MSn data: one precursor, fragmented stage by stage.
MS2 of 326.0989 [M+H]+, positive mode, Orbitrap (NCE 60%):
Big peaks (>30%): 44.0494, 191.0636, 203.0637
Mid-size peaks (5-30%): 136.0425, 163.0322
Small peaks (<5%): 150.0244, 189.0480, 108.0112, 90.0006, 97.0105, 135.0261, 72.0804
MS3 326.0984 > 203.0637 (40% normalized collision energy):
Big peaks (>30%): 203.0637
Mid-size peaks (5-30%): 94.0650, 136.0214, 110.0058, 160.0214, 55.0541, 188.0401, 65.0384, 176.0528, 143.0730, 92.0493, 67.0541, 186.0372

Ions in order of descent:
C14H20N3O2S2+ -(C3H9NO2S)-> C11H11N2S+
{"formula": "C14H19N3O2S2", "smiles": "O=S(=O)(CC)NCCn1nc(-c2ccsc2)cc1C1CC1"}
